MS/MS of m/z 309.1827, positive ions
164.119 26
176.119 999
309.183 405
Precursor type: [M+H]+
What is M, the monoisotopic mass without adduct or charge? 308.1749
What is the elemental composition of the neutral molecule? C17H20N6
State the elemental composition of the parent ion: C17H21N6+
Which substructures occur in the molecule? nitrile, pyridine, pyrrolidine
2D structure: Cc1ccnc(N2CCCC2c2ccc(N(C)C)nn2)c1C#N
Which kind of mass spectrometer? Bruker timsTOF Pro 2
Which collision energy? 20 eV
Collision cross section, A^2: 175.2
